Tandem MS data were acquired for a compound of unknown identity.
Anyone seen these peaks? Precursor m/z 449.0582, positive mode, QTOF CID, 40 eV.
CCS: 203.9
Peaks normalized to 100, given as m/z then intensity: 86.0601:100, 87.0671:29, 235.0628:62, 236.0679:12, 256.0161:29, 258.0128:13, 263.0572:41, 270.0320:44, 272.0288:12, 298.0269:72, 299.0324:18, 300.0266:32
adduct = [M+H]+
formula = C20H17ClN2O6S
smiles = O=C(Nc1cc(S(=O)(=O)N2CCOCC2)ccc1Cl)c1cc(=O)c2ccccc2o1
name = N-[2-chloro-5-(morpholine-4-sulfonyl)phenyl]-4-oxo-4H-chromene-2-carboxamide
